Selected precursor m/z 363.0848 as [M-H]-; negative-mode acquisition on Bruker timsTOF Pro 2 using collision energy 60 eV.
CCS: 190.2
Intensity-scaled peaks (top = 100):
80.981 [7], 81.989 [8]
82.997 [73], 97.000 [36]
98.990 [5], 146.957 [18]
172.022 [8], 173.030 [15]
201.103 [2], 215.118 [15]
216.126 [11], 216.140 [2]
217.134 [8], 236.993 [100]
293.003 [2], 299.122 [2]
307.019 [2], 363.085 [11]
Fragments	236.993 C10H7NO2S2-, 217.134 C13H17N2O-, 216.126 C13H16N2O-, 215.118 C13H15N2O-, 146.957 C4H3O2S2-, 82.997 C4H3S-, 81.989 C4H2S-, 80.981 C4HS-
Formula	C17H20N2O3S2
Rdbe	9
Smiles	CC1CCCN(C(=O)c2ccc(NS(=O)(=O)c3cccs3)cc2)C1
